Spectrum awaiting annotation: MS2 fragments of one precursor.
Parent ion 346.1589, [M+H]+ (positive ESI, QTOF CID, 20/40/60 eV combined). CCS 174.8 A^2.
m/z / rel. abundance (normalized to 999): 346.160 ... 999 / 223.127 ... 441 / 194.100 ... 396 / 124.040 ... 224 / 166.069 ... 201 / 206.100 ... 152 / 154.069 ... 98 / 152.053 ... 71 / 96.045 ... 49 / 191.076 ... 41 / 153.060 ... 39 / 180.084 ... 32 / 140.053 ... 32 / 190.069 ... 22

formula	C18H23N3O2S
smiles	Cc1cc(CC(=O)N2CCCC(c3nc4c(s3)CCCC4)C2)no1
name	2-(5-methyl-1,2-oxazol-3-yl)-1-[3-(4,5,6,7-tetrahydro-1,3-benzothiazol-2-yl)piperidin-1-yl]ethan-1-one
